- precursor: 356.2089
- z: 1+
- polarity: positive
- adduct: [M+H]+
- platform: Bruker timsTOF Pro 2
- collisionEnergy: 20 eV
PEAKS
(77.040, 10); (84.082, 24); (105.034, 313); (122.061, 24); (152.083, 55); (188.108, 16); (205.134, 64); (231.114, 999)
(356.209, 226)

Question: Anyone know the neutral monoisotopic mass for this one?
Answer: 355.2008
Question: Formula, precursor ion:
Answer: C19H26N5O2+
Question: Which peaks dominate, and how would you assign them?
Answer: 231.114 C13H15N2O2+, 205.134 C12H17N2O+, 152.083 C7H10N3O+, 105.034 C7H5O+
Question: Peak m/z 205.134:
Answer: C12H17N2O+
Question: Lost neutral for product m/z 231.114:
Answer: C6H11N3
Question: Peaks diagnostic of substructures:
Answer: 105.034 = benzoyl; 84.082 = tetrahydropyridinium (piperidine type)
Question: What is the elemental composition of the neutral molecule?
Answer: C19H25N5O2
Question: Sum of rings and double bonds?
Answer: 10
Question: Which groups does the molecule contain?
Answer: amide; urea; benzene ring; piperidine; pyrazole
Question: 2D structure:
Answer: CC(C)n1cc(NC(=O)N2CCC(NC(=O)c3ccccc3)CC2)cn1
